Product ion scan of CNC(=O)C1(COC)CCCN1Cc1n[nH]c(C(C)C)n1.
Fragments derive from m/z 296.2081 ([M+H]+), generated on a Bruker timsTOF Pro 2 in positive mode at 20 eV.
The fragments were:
#mz	rel_int (%)	ion
237.1713	100.0	C12H21N4O+
296.2083	29.3	C14H26N5O2+
264.1818	18.3	C13H22N5O+
233.1398	7.7	C12H17N4O+
205.1450	3.9	C11H17N4+
207.1607	3.8	C11H19N4+
Collision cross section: 171.3
